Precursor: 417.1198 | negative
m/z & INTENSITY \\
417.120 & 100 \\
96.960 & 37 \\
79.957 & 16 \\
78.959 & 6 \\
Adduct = [M+Cl]-
Neutral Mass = 382.1504
Candidate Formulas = C19H21F3N2O3 (-0.1 ppm), C24H24ClFO (+1.1 ppm), C10H24ClN10O2P (-1.5 ppm), C13H22F3N6O2P (+2.6 ppm), C15H28FN2O4PS (+3.3 ppm); 55 CHNOPSFCl formulas within 5 ppm
Formula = C19H21F3N2O3
Smiles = c1cc(C(F)(F)F)ccc1C(O)CNC(=O)NCCc1ccc(OC)cc1
Instrument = Orbitrap ID-X, MSn scans merged into one pseudo-MS2
Collision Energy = merged NCE 15/20/40/60
